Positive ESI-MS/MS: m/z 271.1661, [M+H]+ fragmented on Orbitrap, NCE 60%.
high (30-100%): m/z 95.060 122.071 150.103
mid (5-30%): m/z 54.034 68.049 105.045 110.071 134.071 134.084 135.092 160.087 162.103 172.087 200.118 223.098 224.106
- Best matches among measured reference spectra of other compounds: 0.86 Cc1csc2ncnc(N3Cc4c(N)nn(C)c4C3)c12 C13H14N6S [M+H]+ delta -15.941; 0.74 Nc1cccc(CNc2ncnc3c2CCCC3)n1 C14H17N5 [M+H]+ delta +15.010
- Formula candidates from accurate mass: C10H23FN2O5 (-1.0 ppm), C14H18N6 (-1.7 ppm), C11H24F2N2OS (+4.0 ppm); 5 CHNOPSFCl formulas within 5 ppm
- Proposed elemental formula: C14H18N6
- Output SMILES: n1cnc2c(c1N1Cc3c(N)nn(C)c3C1)CCCC2
